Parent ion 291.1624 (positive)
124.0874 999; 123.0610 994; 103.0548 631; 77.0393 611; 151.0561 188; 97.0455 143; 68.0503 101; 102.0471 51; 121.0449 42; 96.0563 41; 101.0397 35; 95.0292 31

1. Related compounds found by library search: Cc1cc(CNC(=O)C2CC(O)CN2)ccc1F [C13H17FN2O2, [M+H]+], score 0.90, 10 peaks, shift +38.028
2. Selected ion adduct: [M+H]+
3. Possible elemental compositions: C14H26O4S (-0.2 ppm), C15H19FN4O (+2.9 ppm), C14H24ClFN2O (-3.4 ppm); 17 CHNOPSFCl formulas within 10 ppm
4. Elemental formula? C15H19FN4O
5. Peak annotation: 151.0561 C9H8FO+; 124.0874 C6H10N3+; 123.0610 C8H8F+; 121.0449 C8H6F+
6. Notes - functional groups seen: amide; benzene ring; aryl fluoride
7. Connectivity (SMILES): Cc1cc(C(=O)NCCc2nnc(C)n2C)cc(C)c1F
8. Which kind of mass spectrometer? Bruker timsTOF Pro 2
9. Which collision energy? 60 eV
10. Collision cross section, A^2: 175.0
